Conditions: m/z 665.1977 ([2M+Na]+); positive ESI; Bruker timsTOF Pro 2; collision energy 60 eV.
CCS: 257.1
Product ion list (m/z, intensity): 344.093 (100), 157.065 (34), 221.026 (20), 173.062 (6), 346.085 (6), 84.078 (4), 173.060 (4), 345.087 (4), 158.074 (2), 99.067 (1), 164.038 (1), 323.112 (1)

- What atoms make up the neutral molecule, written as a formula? C16H19NO4S
- Assign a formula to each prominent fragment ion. 344.093 C16H19NNaO4S+, 221.026 C11H9O3S+
- Functional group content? methoxy; sulfonamide; benzene ring
- Elucidated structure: COc1ccc(S(=O)(=O)NCC2CCCO2)c2ccccc12
- Which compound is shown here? 4-methoxy-N-[(oxolan-2-yl)methyl]naphthalene-1-sulfonamide
